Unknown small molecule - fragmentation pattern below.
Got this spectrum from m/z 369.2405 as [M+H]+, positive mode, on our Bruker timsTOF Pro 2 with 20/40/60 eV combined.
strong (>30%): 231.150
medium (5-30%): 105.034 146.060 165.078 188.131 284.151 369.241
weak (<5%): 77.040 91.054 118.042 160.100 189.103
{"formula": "C20H28N6O", "smiles": "CC(C)N1CCN(c2ccc(C(=O)Nc3nnc(C4CC4)n3C)cc2)CC1"}
